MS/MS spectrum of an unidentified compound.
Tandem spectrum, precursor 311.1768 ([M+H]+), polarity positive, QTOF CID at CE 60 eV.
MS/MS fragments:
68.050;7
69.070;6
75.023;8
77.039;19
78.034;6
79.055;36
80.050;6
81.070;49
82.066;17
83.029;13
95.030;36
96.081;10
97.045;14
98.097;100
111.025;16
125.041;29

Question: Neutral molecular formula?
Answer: C16H23FN2O3
Question: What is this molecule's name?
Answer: N-[1-(4-fluorophenoxy)propan-2-yl]-3-hydroxy-4-methylpiperidine-1-carboxamide
Question: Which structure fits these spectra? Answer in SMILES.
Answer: CC1CCN(C(=O)NC(C)COc2ccc(F)cc2)CC1O
